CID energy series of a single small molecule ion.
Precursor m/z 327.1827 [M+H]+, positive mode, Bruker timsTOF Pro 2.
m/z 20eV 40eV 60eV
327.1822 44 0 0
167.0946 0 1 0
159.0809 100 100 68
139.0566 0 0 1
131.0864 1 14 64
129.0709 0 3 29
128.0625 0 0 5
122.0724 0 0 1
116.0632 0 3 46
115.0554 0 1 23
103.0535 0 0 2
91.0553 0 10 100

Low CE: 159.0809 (C11H11O+) most intense. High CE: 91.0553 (C7H7+) most intense.
{"fragments": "159.0809 C11H11O+; 131.0864 C10H11+; 129.0709 C10H9+; 116.0632 C9H8+; 115.0554 C9H7+; 91.0553 C7H7+", "formula": "C18H22N4O2", "smiles": "O=C(c1ccc2c(c1)CCCC2)N1CCCCC1c1nc(=O)[nH][nH]1"}
